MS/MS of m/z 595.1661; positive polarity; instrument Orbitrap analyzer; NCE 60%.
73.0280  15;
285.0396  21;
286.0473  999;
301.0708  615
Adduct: [M+H]+
Neutral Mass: 594.1585
Formula: C27H30O15
Precursor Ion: C27H31O15+
Class: Phenylpropanoids and polyketides > Isoflavonoids
Np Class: Shikimates and Phenylpropanoids / Isoflavonoids
Smiles: COc1c(OC2OC(COC3OCC(O)C(O)C3O)C(O)C(O)C2O)cc2occ(-c3ccc(O)cc3)c(=O)c2c1O
Name: Tectorigenin 7-O-xylosylglucoside
Main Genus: Pueraria
